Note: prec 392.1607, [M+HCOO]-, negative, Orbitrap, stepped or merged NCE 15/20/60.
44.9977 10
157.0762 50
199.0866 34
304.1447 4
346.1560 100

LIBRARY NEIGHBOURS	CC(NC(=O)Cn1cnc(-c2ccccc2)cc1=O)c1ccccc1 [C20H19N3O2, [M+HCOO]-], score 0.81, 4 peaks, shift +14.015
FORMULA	C21H21N3O2
FRAGMENTS	346.1560 C21H20N3O2-; 304.1447 C19H18N3O-
GROUPS	amide; benzene ring; pyridine
SMILES	CC(=O)Nc1cc(C(=O)NC(C)c2ccccc2)c2ccc(C)nc2c1
NAME	7-ACETAMIDO-2-METHYL-N-(1-PHENYLETHYL)QUINOLINE-5-CARBOXAMIDE
